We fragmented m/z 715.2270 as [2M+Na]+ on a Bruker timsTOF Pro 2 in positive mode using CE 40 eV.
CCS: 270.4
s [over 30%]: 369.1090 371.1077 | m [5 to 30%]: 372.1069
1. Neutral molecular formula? C17H19ClN4O2
2. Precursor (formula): C34H38Cl2N8NaO4+
3. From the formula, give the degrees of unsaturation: 10
